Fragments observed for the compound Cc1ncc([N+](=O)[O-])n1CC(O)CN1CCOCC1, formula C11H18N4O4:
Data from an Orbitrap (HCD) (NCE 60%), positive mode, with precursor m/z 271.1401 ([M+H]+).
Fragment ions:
intense (above 30% of base peak) | 100.0759 [C5H10NO+]
moderate (5-30%) | 56.0496 [C3H6N+], 70.0652 [C4H8N+]
faint (below 5%) | 72.0809 [C4H10N+], 126.0918 [C7H12NO+]
